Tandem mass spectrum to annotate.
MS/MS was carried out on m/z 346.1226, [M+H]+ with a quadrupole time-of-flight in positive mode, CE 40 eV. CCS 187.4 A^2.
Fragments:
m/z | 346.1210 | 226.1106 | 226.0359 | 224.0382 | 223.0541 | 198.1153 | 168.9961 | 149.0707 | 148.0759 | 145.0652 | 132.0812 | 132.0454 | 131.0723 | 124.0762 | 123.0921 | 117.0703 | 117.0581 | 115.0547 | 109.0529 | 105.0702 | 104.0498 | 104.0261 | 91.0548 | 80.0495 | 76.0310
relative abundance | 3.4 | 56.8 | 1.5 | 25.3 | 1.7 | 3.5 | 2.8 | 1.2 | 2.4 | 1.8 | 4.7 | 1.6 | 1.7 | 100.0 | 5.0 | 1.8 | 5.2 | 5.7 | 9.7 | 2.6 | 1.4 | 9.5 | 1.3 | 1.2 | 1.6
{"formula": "C17H19N3O3S", "name": "3-(cyclopropylsulfamoyl)-N-(3-ethylpyridin-4-yl)benzamide", "smiles": "c1ccc(S(=O)(=O)NC2CC2)cc1C(=O)Nc1ccncc1CC"}
